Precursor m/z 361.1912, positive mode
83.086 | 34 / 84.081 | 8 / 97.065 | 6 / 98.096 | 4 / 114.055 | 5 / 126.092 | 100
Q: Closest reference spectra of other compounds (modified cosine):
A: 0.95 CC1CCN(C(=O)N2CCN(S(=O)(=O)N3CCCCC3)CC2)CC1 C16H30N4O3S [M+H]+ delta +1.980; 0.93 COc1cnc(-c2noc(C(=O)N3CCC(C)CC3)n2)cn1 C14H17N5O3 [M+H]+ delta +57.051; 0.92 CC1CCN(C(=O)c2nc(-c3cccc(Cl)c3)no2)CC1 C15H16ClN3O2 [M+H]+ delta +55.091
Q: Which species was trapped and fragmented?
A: [M+H]+
Q: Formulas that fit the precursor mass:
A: C10H23F3N8O3 (-1.7 ppm), C15H28N4O4S (+2.2 ppm), C17H30Cl2N4 (-2.3 ppm); 57 CHNOPSFCl formulas within 10 ppm
Q: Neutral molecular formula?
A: C15H28N4O4S
Q: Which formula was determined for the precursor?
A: C15H29N4O4S+
Q: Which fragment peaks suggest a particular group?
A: 84.081 = tetrahydropyridinium (piperidine type)
Q: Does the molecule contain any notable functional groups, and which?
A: sulfonamide, urea, piperidine, piperazine, morpholine
Q: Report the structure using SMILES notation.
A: O=S(=O)(N1CCOCC1)N1CCN(C(=O)N2CCC(C)CC2)CC1
Q: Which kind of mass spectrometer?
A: Bruker timsTOF Pro 2
Q: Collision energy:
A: 40 eV
Q: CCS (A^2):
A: 180.9
